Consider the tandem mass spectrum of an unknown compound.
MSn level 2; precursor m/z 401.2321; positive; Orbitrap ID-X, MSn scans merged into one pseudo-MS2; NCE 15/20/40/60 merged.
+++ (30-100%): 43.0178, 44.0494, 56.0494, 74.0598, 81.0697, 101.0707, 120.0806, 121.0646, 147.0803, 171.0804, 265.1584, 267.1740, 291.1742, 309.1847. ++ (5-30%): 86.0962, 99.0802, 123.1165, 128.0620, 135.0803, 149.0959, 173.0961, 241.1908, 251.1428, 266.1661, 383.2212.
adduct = [M+H]+
fragments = 309.1847 C21H25O2+, 291.1742 C21H23O+, 267.1740 C19H23O+, 265.1584 C19H21O+, 171.0804 C12H11O+, 147.0803 C10H11O+, 121.0646 C8H9O+, 81.0697 C6H9+
formula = C24H32O5
class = Steroids and steroid derivatives / Pregnane steroids
groups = ester, ketone, alcohol, steroid-type tetracycle
name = deprodone propionate
smiles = C1CC(OC(=O)CC)(C(C)=O)C2(C)CC(O)C3C(CCC4=CC(=O)C=CC43C)C12
